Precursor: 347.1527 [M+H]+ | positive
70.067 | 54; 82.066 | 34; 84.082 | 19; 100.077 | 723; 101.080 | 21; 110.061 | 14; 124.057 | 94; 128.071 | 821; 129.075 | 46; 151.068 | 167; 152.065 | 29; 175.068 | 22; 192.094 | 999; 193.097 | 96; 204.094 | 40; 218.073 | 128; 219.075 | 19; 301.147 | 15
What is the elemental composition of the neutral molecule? C17H19FN4O3
Major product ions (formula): 218.073 C11H9FN3O+; 204.094 C11H11FN3+; 192.094 C10H11FN3+; 128.071 C6H10NO2+; 100.077 C5H10NO+; 82.066 C5H8N+; 70.067 C4H8N+
Which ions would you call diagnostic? 70.067 = pyrrolinium (proline/pyrrolidine immonium)
Note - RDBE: 10
Identify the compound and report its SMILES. C1(C(=O)O)CCCN1CC(=O)Nc1cc(C)nn1-c1ccc(F)cc1
Instrument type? Bruker timsTOF Pro 2
Energy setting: 40 eV
Collision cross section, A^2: 176.4
